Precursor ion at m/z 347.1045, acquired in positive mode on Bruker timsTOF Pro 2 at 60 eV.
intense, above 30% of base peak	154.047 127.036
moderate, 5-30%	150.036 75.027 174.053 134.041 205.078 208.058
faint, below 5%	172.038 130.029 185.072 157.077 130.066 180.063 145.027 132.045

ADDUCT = [M+H]+
FORMULA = C15H17F3N2O2S
FRAGMENTS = 174.053 C8H7F3N+, 172.038 C8H5F3N+, 130.029 C8H4NO+, 75.027 C3H7S+
SMILES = CSC(C)C(=O)NC1CCN(c2ccccc2C(F)(F)F)C1=O
NAME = 2-(methylsulfanyl)-N-{2-oxo-1-[2-(trifluoromethyl)phenyl]pyrrolidin-3-yl}propanamide
